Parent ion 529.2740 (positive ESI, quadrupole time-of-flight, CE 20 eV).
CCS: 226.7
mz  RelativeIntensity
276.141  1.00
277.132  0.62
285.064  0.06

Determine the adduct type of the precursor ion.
[2M+Na]+
Monoisotopic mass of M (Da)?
253.1426
Anyone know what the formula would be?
C12H19N3O3
